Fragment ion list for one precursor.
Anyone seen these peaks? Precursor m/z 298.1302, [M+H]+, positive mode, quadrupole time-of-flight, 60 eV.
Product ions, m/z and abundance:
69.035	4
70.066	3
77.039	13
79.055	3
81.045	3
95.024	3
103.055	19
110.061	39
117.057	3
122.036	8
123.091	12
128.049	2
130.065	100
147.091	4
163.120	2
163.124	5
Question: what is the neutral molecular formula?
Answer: C15H15N5O2
Question: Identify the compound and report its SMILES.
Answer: NC(=O)Cn1cc(NC(=O)Cc2c[nH]c3ccccc23)cn1
